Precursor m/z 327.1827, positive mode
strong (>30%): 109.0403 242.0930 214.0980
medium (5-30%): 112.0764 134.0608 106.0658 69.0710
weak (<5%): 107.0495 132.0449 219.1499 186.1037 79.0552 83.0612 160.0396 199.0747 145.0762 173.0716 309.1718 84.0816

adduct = [M+H]+
neutral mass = 326.1743
candidate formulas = C18H22N4O2 (+3.5 ppm), C10H27ClN8S (-4.2 ppm), C10H26N6O4S (+5.5 ppm), C15H28F2O3S (+8.3 ppm); 31 CHNOPSFCl formulas within 10 ppm
formula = C18H22N4O2
precursor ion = C18H23N4O2+
fragments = 242.0930 C13H12N3O2+; 214.0980 C12H12N3O+; 109.0403 C5H5N2O+
smiles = Cc1ccc(NC(=O)c2cn[nH]c2C)cc1C(=O)N1CCCCC1
instrument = Bruker timsTOF Pro 2
collision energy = 40 eV
ccs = 185.6
